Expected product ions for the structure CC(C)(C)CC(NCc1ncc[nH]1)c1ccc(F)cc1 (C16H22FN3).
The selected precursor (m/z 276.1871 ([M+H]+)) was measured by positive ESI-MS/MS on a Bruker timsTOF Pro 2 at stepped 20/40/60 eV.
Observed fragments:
Mass: 81.046; 83.030; 98.072; 103.055; 109.046; 123.061; 179.124; 276.188
rel_int: 0.72; 0.07; 0.43; 0.10; 1.00; 0.59; 0.09; 0.04
annotation: C4H5N2+; -; C4H8N3+; C8H7+; C7H6F+; C8H8F+; C12H16F+; C16H23FN3+
